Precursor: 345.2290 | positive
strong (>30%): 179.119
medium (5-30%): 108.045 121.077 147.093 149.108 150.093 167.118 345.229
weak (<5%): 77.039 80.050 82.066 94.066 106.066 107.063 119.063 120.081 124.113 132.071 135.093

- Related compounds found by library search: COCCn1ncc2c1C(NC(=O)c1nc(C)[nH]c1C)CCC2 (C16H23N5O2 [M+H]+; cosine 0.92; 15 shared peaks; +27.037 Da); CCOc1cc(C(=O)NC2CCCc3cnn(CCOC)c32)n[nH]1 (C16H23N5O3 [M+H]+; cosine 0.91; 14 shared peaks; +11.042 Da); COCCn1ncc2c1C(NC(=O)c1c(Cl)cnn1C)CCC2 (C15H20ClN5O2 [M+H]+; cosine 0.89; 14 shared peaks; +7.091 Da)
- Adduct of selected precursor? [M+H]+
- Possible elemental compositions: C12H28N10S (-0.5 ppm), C19H28N4O2 (+1.4 ppm), C18H33ClN2O2 (-3.9 ppm); 24 CHNOPSFCl formulas within 10 ppm
- Candidate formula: C19H28N4O2
- Assign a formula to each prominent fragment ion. 179.119 C10H15N2O+, 150.093 C9H12NO+, 149.108 C9H13N2+, 147.093 C9H11N2+, 121.077 C7H9N2+
- Which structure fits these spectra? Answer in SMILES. COCCn1ncc2c1C(NC(=O)c1ccn(C(C)C)c1C)CCC2
- Instrument: Bruker timsTOF Pro 2
- Collision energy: 20/40/60 eV combined
- CCS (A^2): 189.9
